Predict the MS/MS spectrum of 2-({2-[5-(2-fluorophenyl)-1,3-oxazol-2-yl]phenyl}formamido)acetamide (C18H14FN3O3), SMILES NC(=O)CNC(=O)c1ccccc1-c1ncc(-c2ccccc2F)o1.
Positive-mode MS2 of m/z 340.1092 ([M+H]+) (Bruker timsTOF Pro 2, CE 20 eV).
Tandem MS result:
	266.0619 | 1.000
	295.0884 | 0.035
	323.0843 | 0.059
	340.1100 | 0.036
